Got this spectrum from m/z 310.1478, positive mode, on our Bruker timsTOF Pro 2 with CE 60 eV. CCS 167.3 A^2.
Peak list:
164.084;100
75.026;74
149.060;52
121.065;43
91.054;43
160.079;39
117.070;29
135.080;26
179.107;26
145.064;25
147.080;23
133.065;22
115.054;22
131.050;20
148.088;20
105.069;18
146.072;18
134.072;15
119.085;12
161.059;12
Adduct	[M+H]+
Formula	C16H23NO3S
Smiles	COc1cc2c(cc1OC)CCN(C(=O)C(C)SC)CC2
Name	1-(7,8-dimethoxy-2,3,4,5-tetrahydro-1H-3-benzazepin-3-yl)-2-(methylsulfanyl)propan-1-one
